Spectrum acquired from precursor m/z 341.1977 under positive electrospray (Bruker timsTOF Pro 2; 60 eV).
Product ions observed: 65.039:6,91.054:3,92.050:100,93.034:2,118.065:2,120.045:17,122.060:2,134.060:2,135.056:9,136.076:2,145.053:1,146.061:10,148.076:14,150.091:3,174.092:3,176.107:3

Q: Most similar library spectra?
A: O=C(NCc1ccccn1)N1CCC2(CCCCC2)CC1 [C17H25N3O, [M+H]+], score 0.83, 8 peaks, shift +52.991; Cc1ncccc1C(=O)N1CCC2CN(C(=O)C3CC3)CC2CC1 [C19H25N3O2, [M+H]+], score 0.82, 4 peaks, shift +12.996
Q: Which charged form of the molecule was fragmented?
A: [M+H]+
Q: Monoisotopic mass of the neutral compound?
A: 340.1899
Q: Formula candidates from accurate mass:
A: C19H24N4O2 (+1.5 ppm), C18H28O6 (+5.4 ppm), C13H29ClN4O4 (+7.9 ppm), C12H29N4O5P (+8.4 ppm), C16H25F5N2 (-9.9 ppm); 39 CHNOPSFCl formulas within 10 ppm
Q: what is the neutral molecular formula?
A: C19H24N4O2
Q: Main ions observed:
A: 148.076 C9H10NO+, 146.061 C9H8NO+, 135.056 C7H7N2O+, 120.045 C7H6NO+, 92.050 C6H6N+
Q: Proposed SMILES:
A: CCN1CC(CN(C)C(=O)NCc2ccccn2)Oc2ccccc21
